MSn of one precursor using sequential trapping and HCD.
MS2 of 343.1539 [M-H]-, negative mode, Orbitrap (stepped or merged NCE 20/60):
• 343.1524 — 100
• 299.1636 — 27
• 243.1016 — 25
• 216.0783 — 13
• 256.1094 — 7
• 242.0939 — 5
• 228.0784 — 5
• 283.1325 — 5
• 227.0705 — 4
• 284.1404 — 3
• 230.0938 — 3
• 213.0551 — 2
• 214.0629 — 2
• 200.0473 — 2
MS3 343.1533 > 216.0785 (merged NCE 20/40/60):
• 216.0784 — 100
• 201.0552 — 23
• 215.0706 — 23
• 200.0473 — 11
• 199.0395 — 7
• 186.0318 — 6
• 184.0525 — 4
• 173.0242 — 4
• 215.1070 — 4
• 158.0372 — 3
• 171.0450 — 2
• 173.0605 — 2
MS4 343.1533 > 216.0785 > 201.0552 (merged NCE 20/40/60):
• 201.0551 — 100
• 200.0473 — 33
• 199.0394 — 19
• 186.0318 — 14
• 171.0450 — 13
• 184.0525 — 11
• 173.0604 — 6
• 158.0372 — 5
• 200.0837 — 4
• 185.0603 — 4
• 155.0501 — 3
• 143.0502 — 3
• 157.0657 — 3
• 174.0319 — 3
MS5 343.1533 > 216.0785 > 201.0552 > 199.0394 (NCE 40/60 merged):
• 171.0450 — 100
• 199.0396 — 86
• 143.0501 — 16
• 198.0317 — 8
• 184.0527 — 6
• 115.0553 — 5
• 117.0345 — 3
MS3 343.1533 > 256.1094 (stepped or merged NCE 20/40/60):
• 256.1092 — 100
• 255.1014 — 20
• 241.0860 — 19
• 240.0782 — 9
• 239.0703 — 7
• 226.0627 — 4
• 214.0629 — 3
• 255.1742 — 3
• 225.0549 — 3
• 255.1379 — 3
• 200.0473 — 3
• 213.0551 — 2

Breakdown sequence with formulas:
C20H23O5- -(C7H11O2)-> C13H12O3- -(CH3)-> C12H9O3- -(H2)-> C12H7O3-
C20H23O5- -(C4H7O2)-> C16H16O3-
1. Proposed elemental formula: C20H24O5
2. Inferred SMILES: CC(C)c1cc2c(c(O)c1O)C13CCCC(C)(C)C1C(OC3=O)C2=O
3. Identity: Galdosol
4. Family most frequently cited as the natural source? Lamiaceae
